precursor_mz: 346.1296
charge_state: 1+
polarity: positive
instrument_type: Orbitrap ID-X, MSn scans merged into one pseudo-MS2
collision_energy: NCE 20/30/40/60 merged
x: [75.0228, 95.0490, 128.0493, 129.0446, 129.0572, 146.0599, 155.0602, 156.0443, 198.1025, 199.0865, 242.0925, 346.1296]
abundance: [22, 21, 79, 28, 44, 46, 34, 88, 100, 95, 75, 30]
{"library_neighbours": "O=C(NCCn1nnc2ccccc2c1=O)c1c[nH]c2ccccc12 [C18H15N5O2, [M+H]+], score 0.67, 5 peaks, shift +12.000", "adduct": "[M+H]+", "candidate_formulas": "C19H15N5O2 (-0.7 ppm), C10H17FN9O2P (-1.0 ppm), C16H19ClF3N3 (+1.1 ppm), C15H24Cl2F3N (-4.2 ppm), C13H26Cl2FN3S (+4.3 ppm); 32 CHNOPSFCl formulas within 5 ppm", "formula": "C19H15N5O2", "smiles": "O=C(NCCn1nnc2ccccc2c1=O)c1ccc2ncccc2c1"}
